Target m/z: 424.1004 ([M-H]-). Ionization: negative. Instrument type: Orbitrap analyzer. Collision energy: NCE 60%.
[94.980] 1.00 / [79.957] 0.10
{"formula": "C18H23N3O5S2", "fragments": "79.957 O3S-", "smiles": "COc1ccc(S(=O)(=O)N2CCCC2C(=O)NCc2csc(C)n2)cc1OC", "name": "1-[(3,4-DIMETHOXYPHENYL)SULFONYL]-N-[(2-METHYL-1,3-THIAZOL-4-YL)METHYL]PROLINAMIDE"}
